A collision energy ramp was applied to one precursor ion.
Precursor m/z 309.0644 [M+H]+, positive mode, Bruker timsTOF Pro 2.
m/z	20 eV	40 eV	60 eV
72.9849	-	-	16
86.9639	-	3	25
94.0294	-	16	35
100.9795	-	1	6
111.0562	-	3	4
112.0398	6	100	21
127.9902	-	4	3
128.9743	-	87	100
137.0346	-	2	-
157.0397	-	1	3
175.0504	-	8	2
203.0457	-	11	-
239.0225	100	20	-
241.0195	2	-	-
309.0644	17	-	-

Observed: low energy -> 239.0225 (C10H8ClN2O3+) base peak; high energy -> 128.9743 (C5H2ClO2+) base peak.
1. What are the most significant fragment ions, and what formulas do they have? 239.0225 C10H8ClN2O3+, 203.0457 C10H7N2O3+, 128.9743 C5H2ClO2+, 112.0398 C5H6NO2+, 94.0294 C5H4NO+, 72.9849 C3H2Cl+
2. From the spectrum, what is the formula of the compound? C14H13ClN2O4
3. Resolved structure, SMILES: O=C(Nc1ccnc(OC2CCOC2)c1)c1ccoc1Cl
4. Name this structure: 2-chloro-N-[2-(oxolan-3-yloxy)pyridin-4-yl]furan-3-carboxamide
